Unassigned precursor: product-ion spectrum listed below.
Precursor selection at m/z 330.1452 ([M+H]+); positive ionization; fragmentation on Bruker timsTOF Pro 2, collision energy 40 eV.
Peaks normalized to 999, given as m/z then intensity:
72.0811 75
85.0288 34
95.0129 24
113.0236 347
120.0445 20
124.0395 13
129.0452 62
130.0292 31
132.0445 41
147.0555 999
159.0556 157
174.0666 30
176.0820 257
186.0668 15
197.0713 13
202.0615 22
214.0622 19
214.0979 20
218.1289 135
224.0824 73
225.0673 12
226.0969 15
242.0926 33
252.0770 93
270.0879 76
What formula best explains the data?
C17H19N3O4
Tentative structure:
CC(C)N(Cc1nc2ccccc2c(=O)[nH]1)C(=O)C1CC1C(=O)O
